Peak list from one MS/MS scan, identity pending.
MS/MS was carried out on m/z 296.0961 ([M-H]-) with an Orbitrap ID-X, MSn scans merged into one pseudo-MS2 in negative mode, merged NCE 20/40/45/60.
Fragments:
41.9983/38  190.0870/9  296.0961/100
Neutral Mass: 297.1035
Precursor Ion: C14H18NO4S-
Fragments: 190.0870 C11H12NO2-, 41.9983 CNO-
Diagnostic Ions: 41.9983 = cyanate
Formula: C14H19NO4S
Rdbe: 6
Groups: amide; sulfonamide; benzene ring
Smiles: O=S(=O)(NC(=O)c1ccc2c(c1)C(C)(C)CO2)C(C)C
Name: 3,3-dimethyl-N-(propane-2-sulfonyl)-2,3-dihydro-1-benzofuran-5-carboxamide
